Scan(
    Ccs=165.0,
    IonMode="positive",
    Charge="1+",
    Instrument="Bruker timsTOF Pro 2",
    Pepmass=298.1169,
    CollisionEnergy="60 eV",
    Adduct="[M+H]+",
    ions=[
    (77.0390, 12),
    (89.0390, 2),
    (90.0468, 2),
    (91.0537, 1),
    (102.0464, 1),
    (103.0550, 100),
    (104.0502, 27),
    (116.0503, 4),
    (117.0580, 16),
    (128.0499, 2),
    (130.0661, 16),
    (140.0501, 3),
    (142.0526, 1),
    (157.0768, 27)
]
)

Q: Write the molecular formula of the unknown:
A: C14H14F3N3O
Q: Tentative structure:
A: CN(Cc1nc(-c2ccccc2)c[nH]1)C(=O)CC(F)(F)F
